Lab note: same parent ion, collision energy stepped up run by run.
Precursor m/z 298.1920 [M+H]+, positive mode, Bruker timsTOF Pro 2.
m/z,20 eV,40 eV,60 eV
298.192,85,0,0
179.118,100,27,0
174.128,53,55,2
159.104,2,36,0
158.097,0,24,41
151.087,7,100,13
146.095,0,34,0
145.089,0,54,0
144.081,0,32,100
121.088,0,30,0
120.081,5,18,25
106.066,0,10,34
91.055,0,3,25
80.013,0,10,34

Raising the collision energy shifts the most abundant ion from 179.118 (C10H15N2O+) to 144.081 (C10H10N+).
FRAGMENTS: 179.118 C10H15N2O+; 174.128 C12H16N+; 159.104 C11H13N+; 158.097 C11H12N+; 151.087 C8H11N2O+; 146.095 C10H12N+; 145.089 C10H11N+; 144.081 C10H10N+
FORMULA: C18H23N3O
SMILES: CCC1CN(C)c2ccccc2CN1C(=O)C1(C#N)CCC1
